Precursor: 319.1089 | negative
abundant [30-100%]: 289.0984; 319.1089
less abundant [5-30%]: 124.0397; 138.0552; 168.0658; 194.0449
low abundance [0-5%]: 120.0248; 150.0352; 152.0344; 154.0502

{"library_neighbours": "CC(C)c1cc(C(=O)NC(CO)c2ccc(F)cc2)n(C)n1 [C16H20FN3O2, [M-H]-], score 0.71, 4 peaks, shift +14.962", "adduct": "[M-H]-", "formula": "C16H17FN2O4", "precursor_ion": "C16H16FN2O4-", "smiles": "COc1cn(CC(=O)NCc2ccc(F)cc2)c(CO)cc1=O", "instrument": "Orbitrap ID-X", "collision_energy": "NCE 20"}
